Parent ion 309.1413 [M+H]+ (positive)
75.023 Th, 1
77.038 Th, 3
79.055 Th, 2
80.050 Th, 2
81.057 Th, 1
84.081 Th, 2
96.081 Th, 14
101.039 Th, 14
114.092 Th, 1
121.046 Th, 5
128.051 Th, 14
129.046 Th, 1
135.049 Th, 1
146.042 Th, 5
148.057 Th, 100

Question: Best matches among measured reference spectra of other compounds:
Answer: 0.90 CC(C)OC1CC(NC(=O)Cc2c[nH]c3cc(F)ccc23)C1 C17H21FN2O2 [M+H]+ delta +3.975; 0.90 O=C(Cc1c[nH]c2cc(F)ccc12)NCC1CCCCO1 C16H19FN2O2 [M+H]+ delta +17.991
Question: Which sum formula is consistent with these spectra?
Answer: C16H18F2N2O2
Question: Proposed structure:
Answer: N1(C(=O)Cc2c[nH]c3cc(F)ccc23)CCCC(F)(CO)C1
Question: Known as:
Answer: 2-(6-fluoro-1H-indol-3-yl)-1-[3-fluoro-3-(hydroxymethyl)piperidin-1-yl]ethan-1-one
Question: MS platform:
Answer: Bruker timsTOF Pro 2
Question: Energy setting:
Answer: 60 eV
Question: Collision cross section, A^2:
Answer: 170.5
